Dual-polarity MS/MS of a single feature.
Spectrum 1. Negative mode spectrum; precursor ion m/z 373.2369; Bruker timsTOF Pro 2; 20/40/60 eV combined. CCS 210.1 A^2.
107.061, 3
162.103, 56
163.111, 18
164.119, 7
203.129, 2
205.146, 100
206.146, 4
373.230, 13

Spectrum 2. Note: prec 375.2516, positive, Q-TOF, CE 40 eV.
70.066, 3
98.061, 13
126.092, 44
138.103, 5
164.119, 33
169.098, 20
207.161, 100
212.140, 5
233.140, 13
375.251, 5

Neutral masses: 374.2442 from 373.2369 as [M-H]-; 374.2443 from 375.2516 as [M+H]+.
Provide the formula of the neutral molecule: C19H30N6O2
Annotate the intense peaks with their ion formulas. from the [M+H]+ precursor, 233.140 C12H17N4O+; 207.161 C11H19N4+; 169.098 C8H13N2O2+; 164.119 C9H14N3+; 126.092 C7H12NO+
Write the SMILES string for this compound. N(CCCN1CCCC1=O)C(=O)N1CCn2c(C3CCCC3)nnc2C1C
